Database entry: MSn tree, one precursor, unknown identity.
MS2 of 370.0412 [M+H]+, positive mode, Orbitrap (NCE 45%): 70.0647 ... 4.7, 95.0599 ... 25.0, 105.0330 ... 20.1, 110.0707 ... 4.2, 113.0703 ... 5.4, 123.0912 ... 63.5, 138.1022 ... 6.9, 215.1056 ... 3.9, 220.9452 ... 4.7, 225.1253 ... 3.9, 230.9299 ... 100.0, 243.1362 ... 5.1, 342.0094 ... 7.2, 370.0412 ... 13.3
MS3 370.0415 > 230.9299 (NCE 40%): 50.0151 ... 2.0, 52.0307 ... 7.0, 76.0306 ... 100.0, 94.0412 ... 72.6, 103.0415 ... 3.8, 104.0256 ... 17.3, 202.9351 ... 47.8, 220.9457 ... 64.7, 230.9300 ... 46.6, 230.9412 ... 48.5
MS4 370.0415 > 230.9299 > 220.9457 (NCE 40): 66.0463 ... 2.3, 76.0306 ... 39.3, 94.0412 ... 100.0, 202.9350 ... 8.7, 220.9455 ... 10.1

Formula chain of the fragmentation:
C14H17IN3O+ -(C7H13N3)-> C7H4IO+
Q: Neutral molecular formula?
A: C14H16IN3O
Q: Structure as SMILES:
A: CCn1nc(C)c(NC(=O)c2cccc(I)c2)c1C
